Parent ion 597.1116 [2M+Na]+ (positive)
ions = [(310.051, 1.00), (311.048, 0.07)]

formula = C15H13NO3S
fragments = 310.051 C15H13NNaO3S+
instrument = Bruker timsTOF Pro 2
collision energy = 20 eV
ccs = 241.4
